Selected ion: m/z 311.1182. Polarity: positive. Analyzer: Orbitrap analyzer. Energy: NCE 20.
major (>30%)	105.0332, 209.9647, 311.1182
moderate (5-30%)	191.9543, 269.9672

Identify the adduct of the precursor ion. [M+H]+
Mass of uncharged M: 310.1106
What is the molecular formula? C21H14N2O
Diagnostic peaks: 105.0332 = benzoyl
Please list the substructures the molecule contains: ketone, nitrile, benzene ring, pyridine
Give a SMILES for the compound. Cc1c(C#N)c2c3ccccc3ccn2c1C(=O)c1ccccc1
